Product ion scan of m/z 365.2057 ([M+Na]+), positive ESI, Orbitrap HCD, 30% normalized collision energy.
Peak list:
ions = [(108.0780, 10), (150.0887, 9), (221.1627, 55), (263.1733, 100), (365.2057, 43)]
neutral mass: 342.2155
candidate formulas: C14H31FN2O6 (-0.4 ppm), C18H34N2S2 (+0.4 ppm), C10H28ClFN10 (-1.8 ppm), C17H30N2O5 (+2.9 ppm), C15H27FN6O2 (-4.3 ppm); 12 CHNOPSFCl formulas within 5 ppm
formula: C17H30N2O5
class: Oxirane carboxylic acids and derivatives
smiles: CCOC(=O)C1OC1C(=O)NC(CC(C)C)C(=O)NCCC(C)C
name: Aloxistatin
